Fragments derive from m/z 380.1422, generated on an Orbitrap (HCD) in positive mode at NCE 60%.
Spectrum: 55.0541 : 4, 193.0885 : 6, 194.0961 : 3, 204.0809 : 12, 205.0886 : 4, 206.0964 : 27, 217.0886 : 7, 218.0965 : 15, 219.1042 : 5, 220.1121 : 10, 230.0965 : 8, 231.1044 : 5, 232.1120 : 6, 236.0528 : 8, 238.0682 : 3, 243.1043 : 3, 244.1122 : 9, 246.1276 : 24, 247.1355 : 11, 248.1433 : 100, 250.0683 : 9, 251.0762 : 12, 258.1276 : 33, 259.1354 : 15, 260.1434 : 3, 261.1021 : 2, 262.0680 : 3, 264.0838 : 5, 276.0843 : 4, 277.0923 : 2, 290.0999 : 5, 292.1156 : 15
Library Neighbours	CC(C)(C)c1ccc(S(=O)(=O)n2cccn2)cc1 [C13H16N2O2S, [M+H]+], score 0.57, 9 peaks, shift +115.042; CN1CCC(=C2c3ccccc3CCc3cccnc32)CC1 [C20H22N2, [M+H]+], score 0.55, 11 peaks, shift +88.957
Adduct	[M+H]+
Formula	C21H21N3O2S
Class	Phenylpiperidines
Smiles	NC1CCCN(c2c(C=C3SC(=O)NC3=O)cccc2-c2ccccc2)C1
